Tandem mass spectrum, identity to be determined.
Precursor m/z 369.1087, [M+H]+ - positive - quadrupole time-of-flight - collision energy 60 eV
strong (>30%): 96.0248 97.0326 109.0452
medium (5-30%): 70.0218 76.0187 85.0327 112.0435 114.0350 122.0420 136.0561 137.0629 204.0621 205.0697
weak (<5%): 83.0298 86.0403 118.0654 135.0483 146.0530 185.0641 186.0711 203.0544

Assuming [M+H]+, what neutral mass results? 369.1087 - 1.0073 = 368.1014 Da.
Elemental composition C17H18F2N2O3S (+2.2 ppm, RDBE 9), picked from 139 formulas within 10 ppm.
Peak-by-peak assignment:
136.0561 C8H7FN+, loss of C9H12FNO3S
118.0654 C8H8N+, loss of C9H11F2NO3S
109.0452 C7H6F+, loss of C10H13FN2O3S; fluorobenzyl
96.0248 C5H3FN+, loss of C12H16FNO3S
76.0187 C5H2N+, loss of C12H17F2NO3S
Our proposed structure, CC1(C)COC(c2cccc(F)c2)CN1S(=O)(=O)c1cncc(F)c1, matches the formula C17H18F2N2O3S.
